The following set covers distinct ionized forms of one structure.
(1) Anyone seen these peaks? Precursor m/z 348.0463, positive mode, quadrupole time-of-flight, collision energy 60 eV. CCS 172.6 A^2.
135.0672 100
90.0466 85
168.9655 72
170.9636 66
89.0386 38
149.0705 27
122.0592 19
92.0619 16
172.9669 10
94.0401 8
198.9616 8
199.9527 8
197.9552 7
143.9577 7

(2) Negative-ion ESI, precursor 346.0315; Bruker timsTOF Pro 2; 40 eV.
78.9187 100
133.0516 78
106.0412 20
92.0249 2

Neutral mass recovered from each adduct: 347.0390 from 348.0463 as [M+H]+, 347.0388 from 346.0315 as [M-H]-.
Question: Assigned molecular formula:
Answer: C14H14BrN5O
Question: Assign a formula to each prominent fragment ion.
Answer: from the [M-H]- precursor, 133.0516 C6H5N4-; 78.9187 Br-
Question: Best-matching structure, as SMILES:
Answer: COc1ccc(Br)cc1CNc1ccc2nnc(C)n2n1
Question: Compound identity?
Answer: N-[(5-bromo-2-methoxyphenyl)methyl]-3-methyl-[1,2,4]triazolo[4,3-b]pyridazin-6-amine
